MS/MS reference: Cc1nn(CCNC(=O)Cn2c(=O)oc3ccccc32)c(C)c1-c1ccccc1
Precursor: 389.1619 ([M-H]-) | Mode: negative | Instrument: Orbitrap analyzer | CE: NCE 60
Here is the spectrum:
120.0448|100; 61.9878|29; 171.0919|20; 148.0397|13; 118.0292|7; 92.0499|4; 134.0240|4
